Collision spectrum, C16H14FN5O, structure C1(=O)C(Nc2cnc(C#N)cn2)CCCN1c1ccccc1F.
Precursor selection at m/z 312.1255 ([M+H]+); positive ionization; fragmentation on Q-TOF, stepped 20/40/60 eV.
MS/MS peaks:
95.0297 : 6 C6H4F+ | 104.0247 : 6 C5H2N3+ | 122.0405 : 23 C7H5FN+ | 131.0373 : 2 | 145.0513 : 3 C7H5N4+ | 158.0589 : 2 C10H8NO+ | 162.0716 : 3 C10H9FN+ | 164.0875 : 100 C10H11FN+ |
173.0463 : 3 C8H5N4O+ | 173.0826 : 9 C9H9N4+ | 192.0822 : 4 C11H11FNO+ | 201.0775 : 23 C10H9N4O+ | 312.1258 : 19 C16H15FN5O+
